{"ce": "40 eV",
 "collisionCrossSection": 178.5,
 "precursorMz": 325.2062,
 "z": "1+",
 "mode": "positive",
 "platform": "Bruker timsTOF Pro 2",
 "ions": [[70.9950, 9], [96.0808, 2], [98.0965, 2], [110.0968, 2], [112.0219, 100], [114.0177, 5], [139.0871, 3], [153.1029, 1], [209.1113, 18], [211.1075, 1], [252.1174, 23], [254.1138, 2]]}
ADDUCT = [M+H]+
NEUTRAL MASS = 324.1984
FORMULA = C16H28N4OS
GROUPS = tertiary amine, urea, piperidine, thiazole
SMILES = Cc1nc(CN2CCC(CNC(=O)NC(C)(C)C)CC2)cs1
NAME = 3-tert-butyl-1-({1-[(2-methyl-1,3-thiazol-4-yl)methyl]piperidin-4-yl}methyl)urea
